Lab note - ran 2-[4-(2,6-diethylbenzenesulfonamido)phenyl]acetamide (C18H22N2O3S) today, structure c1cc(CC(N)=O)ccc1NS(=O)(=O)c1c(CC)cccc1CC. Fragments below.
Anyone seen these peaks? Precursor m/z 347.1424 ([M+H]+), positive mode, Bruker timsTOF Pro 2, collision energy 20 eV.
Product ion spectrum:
#1 106.0651; 1.00
#2 122.0598; 0.03
#3 133.0524; 0.55
#4 133.1014; 0.10
#5 149.0711; 0.26
#6 150.0790; 0.69
#7 163.0578; 0.13
#8 165.0651; 0.08
#9 166.0735; 0.11
#10 181.0687; 0.07
#11 238.1595; 0.10
#12 283.1814; 0.04
#13 302.1212; 0.93
#14 304.1173; 0.06
#15 347.1422; 0.17
Ion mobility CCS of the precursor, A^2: 192.8
